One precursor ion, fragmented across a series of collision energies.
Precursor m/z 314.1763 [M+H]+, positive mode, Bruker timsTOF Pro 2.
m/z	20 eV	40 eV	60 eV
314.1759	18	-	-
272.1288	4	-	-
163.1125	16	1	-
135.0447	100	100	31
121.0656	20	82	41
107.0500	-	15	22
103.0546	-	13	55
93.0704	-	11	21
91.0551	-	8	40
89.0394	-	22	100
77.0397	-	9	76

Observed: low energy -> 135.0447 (C8H7O2+) base peak; high energy -> 89.0394 (C7H5+) base peak.
Key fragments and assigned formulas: 163.1125 C11H15O+, 135.0447 C8H7O2+, 121.0656 C8H9O+, 107.0500 C7H7O+, 103.0546 C8H7+, 93.0704 C7H9+, 91.0551 C7H7+, 89.0394 C7H5+. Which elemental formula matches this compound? C19H23NO3. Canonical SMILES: CC(C)Oc1ccc(CCNC(=O)c2ccc(CO)cc2)cc1.
